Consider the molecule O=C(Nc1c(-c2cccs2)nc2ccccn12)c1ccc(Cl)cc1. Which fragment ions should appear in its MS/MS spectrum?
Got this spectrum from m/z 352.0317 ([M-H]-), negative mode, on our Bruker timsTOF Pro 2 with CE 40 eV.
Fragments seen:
#ProductMz | height
103.0305 | 39
111.0008 | 184
212.0262 | 36
212.0303 | 38
213.0372 | 280
240.0240 | 999
334.0231 | 65
352.0319 | 541
CCS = 182.8
